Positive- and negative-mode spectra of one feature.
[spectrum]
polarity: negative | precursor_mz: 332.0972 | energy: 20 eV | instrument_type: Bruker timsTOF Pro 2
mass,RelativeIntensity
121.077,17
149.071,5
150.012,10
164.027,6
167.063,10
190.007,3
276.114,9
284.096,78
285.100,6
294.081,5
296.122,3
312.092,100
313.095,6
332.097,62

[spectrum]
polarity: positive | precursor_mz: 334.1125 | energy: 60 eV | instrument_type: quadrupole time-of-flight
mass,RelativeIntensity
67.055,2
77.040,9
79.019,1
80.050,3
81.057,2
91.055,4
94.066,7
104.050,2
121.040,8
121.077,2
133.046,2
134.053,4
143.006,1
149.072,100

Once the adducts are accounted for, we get 333.1045 from 332.0972 as [M-H]-; 333.1052 from 334.1125 as [M+H]+.
FORMULA	C17H17ClFN3O
FRAGMENTS	from the [M-H]- precursor, 312.092 C17H15ClN3O-, 284.096 C16H15ClN3-, 276.114 C17H14N3O-, 150.012 C8H5ClN-, 121.077 C7H9N2-
SMILES	O=C(NC1CC1c1c(F)cccc1Cl)c1[nH]nc2c1CCCC2
